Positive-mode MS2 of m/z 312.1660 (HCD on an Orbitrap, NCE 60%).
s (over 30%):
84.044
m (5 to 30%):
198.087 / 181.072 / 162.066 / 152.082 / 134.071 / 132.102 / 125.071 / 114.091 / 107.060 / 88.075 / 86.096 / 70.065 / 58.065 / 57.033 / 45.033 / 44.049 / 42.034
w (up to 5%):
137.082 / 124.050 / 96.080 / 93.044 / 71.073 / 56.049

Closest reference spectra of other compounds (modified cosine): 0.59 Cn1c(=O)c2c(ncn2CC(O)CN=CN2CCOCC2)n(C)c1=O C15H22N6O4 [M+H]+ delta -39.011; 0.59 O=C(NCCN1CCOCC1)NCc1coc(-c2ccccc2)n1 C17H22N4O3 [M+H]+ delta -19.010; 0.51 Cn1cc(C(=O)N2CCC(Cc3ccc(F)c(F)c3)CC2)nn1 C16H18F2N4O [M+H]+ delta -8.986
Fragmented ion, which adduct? [M+H]+
State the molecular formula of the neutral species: C13H21N5O4
Assign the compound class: Imidazopyrimidines / Purines and purine derivatives
Identify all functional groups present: alcohol; tertiary amine; imidazole; pyrimidine
Candidate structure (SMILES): c12c(=O)n(C)c(=O)n(C)c1ncn2CC(O)CN(C)CCO
Which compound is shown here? Xanthinol
